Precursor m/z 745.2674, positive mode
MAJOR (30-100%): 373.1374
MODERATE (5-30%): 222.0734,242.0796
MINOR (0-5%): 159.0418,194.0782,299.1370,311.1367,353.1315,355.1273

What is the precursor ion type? [2M+H]+
Which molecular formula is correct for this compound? C17H19F3N2O4
Structure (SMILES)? CC(C)(C(=O)O)C(=O)NC1CC(=O)N(Cc2ccccc2C(F)(F)F)C1
Which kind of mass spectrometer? Bruker timsTOF Pro 2
CE: 20/40/60 eV combined
CCS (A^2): 251.9
